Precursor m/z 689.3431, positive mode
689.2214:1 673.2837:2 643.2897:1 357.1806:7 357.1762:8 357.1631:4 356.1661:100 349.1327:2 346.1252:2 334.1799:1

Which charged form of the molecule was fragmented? [2M+Na]+
Suggest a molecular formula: C14H22F3N5O
Which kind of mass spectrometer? Bruker timsTOF Pro 2
Collision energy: 20 eV
CCS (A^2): 243.6
